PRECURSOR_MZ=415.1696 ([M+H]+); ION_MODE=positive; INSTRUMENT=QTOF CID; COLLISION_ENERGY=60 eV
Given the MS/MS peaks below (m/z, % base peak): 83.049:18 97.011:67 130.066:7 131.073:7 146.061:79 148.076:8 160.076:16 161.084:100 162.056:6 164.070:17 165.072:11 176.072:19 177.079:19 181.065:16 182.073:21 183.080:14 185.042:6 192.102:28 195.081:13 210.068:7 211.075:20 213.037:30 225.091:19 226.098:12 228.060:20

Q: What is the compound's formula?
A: C22H26N2O4S
Q: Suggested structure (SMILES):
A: COc1cc2c(cc1OC)C(c1cccs1)N(C(=O)CNC(=O)C1CCC1)CC2
